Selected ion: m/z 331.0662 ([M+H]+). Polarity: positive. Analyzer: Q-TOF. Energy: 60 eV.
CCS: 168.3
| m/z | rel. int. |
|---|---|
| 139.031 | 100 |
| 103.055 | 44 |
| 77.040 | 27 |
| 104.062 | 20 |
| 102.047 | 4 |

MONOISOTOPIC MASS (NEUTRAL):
330.0583
Proposed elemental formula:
C14H13ClF2N2O3
Annotation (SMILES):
Cc1cccc(CC(=O)Nc2c(OC(F)F)noc2C)c1Cl
Can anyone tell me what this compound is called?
2-(2-chloro-3-methylphenyl)-N-[3-(difluoromethoxy)-5-methyl-1,2-oxazol-4-yl]acetamide
